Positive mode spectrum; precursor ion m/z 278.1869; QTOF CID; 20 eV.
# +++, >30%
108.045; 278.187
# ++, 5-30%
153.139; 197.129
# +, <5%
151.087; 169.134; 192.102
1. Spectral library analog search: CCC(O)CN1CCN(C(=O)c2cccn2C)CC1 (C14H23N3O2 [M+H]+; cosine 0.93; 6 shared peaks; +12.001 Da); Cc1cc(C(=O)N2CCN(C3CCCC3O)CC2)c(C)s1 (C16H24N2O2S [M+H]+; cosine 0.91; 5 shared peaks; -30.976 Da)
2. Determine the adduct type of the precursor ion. [M+H]+
3. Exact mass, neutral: 277.1790
4. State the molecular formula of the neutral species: C15H23N3O2
5. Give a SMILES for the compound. C1CC(O)C(N2CCN(C(=O)c3cccn3C)CC2)C1
6. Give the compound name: 2-[4-(1-methyl-1H-pyrrole-2-carbonyl)piperazin-1-yl]cyclopentan-1-ol
